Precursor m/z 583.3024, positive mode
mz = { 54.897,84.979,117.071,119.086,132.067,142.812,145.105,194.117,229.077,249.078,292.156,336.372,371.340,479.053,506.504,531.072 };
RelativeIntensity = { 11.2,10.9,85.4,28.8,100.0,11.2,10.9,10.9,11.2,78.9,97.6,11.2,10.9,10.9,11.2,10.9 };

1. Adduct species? [2M+H]+
2. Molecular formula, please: C16H21NO4
3. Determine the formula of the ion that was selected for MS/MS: C32H43N2O8+
4. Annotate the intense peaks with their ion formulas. 292.156 C16H22NO4+, 132.067 C5H10NO3+, 119.086 C9H11+, 117.071 C9H9+
5. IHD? 7
6. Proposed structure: Cc1ccc(CCC(=O)N2CCOCC2C(=O)O)c(C)c1
7. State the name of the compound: 4-[3-(2,4-dimethylphenyl)propanoyl]morpholine-3-carboxylic acid
8. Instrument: Bruker timsTOF Pro 2
9. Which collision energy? 20/40/60 eV combined
10. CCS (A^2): 228.2
